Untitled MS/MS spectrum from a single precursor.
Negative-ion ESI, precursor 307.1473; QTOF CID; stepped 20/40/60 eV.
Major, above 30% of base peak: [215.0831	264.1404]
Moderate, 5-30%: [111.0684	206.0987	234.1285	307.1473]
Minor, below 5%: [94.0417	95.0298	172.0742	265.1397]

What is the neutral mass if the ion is [M-H]-? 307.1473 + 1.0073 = 308.1546 Da.
Mass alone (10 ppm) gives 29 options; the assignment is C16H21FN2O3, error +3.1 ppm, RDBE 7.
Here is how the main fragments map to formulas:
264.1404 C15H19FNO2-, loss of isocyanic acid (CHNO)
234.1285 C14H17FNO-, loss of C2H3NO2
215.0831 C12H11N2O2-, loss of C4H9FO
206.0987 C12H13FNO-, loss of C4H7NO2
111.0684 C6H9NO-, loss of C10H11FNO2
95.0298 C6H4F-, loss of C10H16N2O3
Cleavage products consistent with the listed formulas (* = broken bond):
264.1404 *C(NC(=O)C1CCOC(CC)C1)c1ccc(F)cc1
95.0298 *c1ccc(F)cc1
Best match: C(=O)(NC(C(N)=O)c1ccc(F)cc1)C1CCOC(CC)C1 [C16H21FN2O3]
